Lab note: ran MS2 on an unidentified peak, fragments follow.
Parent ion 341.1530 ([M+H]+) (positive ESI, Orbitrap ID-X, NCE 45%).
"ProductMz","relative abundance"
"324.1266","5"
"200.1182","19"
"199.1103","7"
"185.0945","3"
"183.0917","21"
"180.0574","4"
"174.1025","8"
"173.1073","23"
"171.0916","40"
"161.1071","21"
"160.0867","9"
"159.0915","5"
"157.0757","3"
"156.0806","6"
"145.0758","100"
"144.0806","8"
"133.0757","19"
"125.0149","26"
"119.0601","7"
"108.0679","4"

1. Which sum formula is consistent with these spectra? C19H21ClN4
2. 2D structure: Clc1cccc(CN=C2Nc3ccccc3NC23CCNCC3)c1
3. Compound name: Liproxstatin-1
